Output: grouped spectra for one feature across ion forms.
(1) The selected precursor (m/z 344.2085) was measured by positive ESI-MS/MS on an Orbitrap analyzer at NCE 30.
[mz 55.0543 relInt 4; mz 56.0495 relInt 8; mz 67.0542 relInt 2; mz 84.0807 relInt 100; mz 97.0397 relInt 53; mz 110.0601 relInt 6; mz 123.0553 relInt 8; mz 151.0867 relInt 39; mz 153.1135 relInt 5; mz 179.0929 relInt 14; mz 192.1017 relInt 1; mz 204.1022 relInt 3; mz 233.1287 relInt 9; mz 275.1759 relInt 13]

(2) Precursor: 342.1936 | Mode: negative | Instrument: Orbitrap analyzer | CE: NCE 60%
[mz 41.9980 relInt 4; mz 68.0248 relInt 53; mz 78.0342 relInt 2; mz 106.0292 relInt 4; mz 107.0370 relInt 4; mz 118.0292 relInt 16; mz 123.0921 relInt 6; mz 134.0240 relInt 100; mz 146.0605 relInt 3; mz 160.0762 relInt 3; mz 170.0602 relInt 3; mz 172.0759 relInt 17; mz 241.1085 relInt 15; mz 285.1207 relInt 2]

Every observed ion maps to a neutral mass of 343.2012 from 344.2085 as [M+H]+, 343.2009 from 342.1936 as [M-H]-.
- Elemental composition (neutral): C18H25N5O2
- Annotate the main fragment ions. from the [M-H]- precursor, 241.1085 C13H13N4O-; 172.0759 C11H10NO-; 123.0921 C7H11N2-; 118.0292 C7H4NO-; 68.0248 C2H2N3-
- Assigned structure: C(=O)(Nc1ccc(OCCCC)cc1)N1CCC(n2ccnn2)CC1
